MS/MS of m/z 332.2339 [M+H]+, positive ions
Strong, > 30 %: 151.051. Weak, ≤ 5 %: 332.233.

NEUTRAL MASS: 331.2260
FORMULA: C19H29N3O2
PRECURSOR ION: C19H30N3O2+
FRAGMENTS: 151.051 C7H7N2O2+
SMILES: O=C(c1cc2n(n1)CCCO2)N1CCCCCC1C1CCCCC1
INSTRUMENT: Bruker timsTOF Pro 2
COLLISION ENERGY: 40 eV
CCS: 181.8
